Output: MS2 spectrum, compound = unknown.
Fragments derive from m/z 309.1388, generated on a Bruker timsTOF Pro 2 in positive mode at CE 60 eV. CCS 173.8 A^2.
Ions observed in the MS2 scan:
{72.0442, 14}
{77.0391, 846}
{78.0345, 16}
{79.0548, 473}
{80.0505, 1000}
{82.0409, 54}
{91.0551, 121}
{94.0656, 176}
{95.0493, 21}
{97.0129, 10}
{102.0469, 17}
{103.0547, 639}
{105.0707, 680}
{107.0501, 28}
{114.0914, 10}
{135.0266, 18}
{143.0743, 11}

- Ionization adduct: [M+H]+
- Neutral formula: C14H20N4O2S
- What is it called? 2-ethyl-N-{[1-(propan-2-yl)-1H-1,2,3-triazol-4-yl]methyl}benzene-1-sulfonamide
- What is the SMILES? CCc1ccccc1S(=O)(=O)NCc1cn(C(C)C)nn1
